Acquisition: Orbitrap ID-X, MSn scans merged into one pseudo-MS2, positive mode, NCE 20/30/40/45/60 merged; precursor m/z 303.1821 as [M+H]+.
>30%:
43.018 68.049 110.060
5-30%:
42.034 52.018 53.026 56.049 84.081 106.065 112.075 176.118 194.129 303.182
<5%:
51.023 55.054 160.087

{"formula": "C16H22N4O2", "smiles": "Cc1noc(C)c1CN1CCCC(c2nc(C3CC3)no2)C1"}
